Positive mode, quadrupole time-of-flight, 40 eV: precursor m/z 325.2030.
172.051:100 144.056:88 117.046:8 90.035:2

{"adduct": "[M+H]+", "neutral_mass": "324.1950", "formula": "C19H24N4O", "fragments": "172.051 C9H6N3O+, 144.056 C8H6N3+", "smiles": "O=C(c1cccc(-c2ncn[nH]2)c1)N(CC1CCCCC1)C1CC1"}
